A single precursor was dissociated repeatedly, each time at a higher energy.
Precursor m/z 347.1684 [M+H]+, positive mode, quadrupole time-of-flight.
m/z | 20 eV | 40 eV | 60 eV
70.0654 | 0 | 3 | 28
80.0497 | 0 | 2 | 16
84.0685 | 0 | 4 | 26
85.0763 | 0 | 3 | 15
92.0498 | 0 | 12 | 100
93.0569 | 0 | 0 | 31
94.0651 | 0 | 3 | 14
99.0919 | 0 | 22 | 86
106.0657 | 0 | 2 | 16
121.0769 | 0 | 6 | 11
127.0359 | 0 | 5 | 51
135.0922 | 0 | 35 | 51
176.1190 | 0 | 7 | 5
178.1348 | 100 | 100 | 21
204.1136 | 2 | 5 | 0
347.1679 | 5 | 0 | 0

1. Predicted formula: C18H20F2N4O
2. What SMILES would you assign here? N1(C(=O)NCc2cc(F)ccc2F)CCN(Cc2ccccn2)CC1
